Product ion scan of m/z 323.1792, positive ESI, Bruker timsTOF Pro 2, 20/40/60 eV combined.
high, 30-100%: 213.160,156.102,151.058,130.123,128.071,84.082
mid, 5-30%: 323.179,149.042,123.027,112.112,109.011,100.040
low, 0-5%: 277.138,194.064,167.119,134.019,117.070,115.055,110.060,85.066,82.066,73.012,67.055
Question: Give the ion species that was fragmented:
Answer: [M+H]+
Question: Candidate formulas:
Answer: C25H22 (-0.7 ppm), C17H26N2O2S (+1.3 ppm), C12H21F3N6O (-3.0 ppm), C14H24F2N2O4 (+4.7 ppm), C9H23ClN10O (-7.9 ppm); 29 CHNOPSFCl formulas within 10 ppm
Question: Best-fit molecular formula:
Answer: C17H26N2O2S
Question: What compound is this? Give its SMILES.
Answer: c1ccccc1SC(C)CNC(=O)N1CCC(OCC)CC1
